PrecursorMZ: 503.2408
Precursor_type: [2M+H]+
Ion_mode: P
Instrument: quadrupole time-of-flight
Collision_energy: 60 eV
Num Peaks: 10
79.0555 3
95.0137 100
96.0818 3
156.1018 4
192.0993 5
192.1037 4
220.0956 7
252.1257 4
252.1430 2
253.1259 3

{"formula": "C13H17NO4", "groups": "ester; amide; methoxy; piperidine; furan", "smiles": "COC(=O)C1CCN(C(=O)c2ccoc2)CC1C", "name": "methyl 1-(furan-3-carbonyl)-3-methylpiperidine-4-carboxylate"}
